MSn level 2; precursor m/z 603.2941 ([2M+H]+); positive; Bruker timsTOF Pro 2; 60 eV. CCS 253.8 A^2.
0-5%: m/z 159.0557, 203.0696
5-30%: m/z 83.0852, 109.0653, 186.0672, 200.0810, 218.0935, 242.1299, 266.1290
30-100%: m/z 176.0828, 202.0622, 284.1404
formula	C16H19N3O3
name	2-(1-hydroxycyclopentyl)-N-[3-(2-oxo-2,3-dihydro-1H-imidazol-1-yl)phenyl]acetamide
smiles	O=C(CC1(O)CCCC1)Nc1cccc(-n2cc[nH]c2=O)c1
